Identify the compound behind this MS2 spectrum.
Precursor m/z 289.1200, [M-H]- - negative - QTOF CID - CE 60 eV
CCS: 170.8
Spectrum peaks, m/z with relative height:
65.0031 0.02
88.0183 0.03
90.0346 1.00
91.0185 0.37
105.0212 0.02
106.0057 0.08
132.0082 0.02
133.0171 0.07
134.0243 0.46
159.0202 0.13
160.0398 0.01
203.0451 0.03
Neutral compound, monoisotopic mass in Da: 290.1267. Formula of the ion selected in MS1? C15H17N2O4-. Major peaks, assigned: 134.0243 C7H4NO2-; 91.0185 C6H3O-; 90.0346 C6H4N-. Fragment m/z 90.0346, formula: C6H4N-. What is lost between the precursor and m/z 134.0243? C8H13NO2. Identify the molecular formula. C15H18N2O4. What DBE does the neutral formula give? 8. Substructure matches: amide; benzene ring. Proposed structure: CCOC1CCCC1NC(=O)c1cccc2oc(=O)[nH]c12.
